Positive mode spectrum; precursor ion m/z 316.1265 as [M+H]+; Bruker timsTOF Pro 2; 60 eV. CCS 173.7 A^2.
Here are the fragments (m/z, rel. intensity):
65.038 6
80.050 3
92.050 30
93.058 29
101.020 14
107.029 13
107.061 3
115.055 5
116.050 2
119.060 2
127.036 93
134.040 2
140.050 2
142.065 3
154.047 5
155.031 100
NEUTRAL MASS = 315.1183
PRECURSOR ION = C17H16F2N3O+
FORMULA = C17H15F2N3O
RDBE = 11
GROUPS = amide; nitrile; benzene ring; pyridine; aryl fluoride
SMILES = c1c(F)c(C)cc(C(=O)N(CCC#N)Cc2cccnc2)c1F
NAME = N-(2-cyanoethyl)-2,4-difluoro-5-methyl-N-[(pyridin-3-yl)methyl]benzamide
